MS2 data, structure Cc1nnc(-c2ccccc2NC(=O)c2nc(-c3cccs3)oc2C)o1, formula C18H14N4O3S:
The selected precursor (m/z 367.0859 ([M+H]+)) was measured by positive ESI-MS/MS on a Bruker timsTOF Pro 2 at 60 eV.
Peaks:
68.980 2
94.995 17
122.006 100
124.002 5
150.001 23
164.017 5
192.012 3
Collision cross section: 183.4
